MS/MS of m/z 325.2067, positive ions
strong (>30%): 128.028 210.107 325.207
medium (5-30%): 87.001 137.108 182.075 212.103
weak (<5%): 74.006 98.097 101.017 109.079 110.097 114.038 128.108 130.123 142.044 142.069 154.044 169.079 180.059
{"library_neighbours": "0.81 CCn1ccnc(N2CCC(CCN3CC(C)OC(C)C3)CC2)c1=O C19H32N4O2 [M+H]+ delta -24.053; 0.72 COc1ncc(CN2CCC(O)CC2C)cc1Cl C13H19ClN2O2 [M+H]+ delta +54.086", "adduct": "[M+H]+", "neutral_mass": "324.1984", "candidate_formulas": "C13H29FN4O2S (-0.3 ppm), C16H28N4OS (+3.2 ppm), C14H30FN2O3P (+5.0 ppm), C13H32N4OS2 (-7.2 ppm), C15H32O5S (+7.3 ppm); 21 CHNOPSFCl formulas within 10 ppm", "formula": "C16H28N4OS", "smiles": "Cc1nsc(N2CCC(CCN3CC(C)OC(C)C3)CC2)n1", "instrument": "Bruker timsTOF Pro 2", "collision_energy": "stepped 20/40/60 eV", "ccs": "173.1"}
